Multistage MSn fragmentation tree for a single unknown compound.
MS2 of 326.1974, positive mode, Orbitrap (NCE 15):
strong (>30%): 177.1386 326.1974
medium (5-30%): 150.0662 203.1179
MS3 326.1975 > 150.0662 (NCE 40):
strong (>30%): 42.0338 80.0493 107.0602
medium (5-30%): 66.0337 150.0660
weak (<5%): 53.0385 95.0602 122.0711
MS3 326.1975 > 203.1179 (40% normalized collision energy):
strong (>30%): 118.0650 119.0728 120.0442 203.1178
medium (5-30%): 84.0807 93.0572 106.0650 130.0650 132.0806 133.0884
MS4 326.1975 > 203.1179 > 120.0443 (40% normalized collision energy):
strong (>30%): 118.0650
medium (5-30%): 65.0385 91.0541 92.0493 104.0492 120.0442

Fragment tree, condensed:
C18H24N5O+ -(C11H16N2)-> C7H8N3O+
C18H24N5O+ -(C6H9N3)-> C12H15N2O+ -(C5H9N)-> C7H6NO+
- Which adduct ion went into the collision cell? [M+H]+
- MolecularFormula: C18H23N5O
- Write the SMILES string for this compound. O=C(NCc1ccnc(C)n1)N1CCCCCC1c1ccncc1
